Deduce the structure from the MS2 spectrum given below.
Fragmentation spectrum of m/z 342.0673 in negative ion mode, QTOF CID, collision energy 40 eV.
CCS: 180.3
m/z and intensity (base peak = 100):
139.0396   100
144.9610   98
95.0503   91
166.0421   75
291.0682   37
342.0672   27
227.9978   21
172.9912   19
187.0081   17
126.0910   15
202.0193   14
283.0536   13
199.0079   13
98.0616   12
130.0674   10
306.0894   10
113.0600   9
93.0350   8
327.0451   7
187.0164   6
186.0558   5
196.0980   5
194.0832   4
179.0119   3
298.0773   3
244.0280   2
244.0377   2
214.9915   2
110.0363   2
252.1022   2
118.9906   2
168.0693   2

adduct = [M-H]-
formula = C16H19Cl2NO3
rdbe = 7
smiles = CC(c1ccc(Cl)c(Cl)c1)N(C)C(=O)C1CCC(C(=O)O)C1
